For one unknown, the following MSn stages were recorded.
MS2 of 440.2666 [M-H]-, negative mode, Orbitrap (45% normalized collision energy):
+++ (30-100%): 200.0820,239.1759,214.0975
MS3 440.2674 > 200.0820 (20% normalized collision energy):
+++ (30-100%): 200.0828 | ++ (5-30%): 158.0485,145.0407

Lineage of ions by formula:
C24H34N5O3- -(C13H24N2O2)-> C11H10N3O-
Top-ranked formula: C24H35N5O3
Which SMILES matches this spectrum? C1CN(C)CCC1N(CC(C)C)C(=O)C1CN(Cc2nc3ccccc3c(=O)[nH]2)CCO1
